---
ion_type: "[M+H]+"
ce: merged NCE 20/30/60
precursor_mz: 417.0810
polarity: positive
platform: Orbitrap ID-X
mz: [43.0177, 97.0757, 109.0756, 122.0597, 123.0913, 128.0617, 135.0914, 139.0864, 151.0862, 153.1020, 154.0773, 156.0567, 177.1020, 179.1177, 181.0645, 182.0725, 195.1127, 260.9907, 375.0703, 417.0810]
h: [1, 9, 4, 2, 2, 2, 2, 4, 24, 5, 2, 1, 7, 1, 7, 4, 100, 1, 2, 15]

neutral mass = 416.0736
precursor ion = C20H22BrN2O3+
fragments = 195.1127 C10H15N2O2+, 182.0725 C13H10O+, 181.0645 C13H9O+, 177.1020 C10H13N2O+, 153.1020 C8H13N2O+, 151.0862 C8H11N2O+, 109.0756 C6H9N2+, 97.0757 C5H9N2+
formula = C20H21BrN2O3
rdbe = 11
groups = ketone; alcohol; benzene ring; pyrazole; aryl bromide
smiles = CC(=O)c1c(C)nn(CC(O)COc2ccc3cc(Br)ccc3c2)c1C
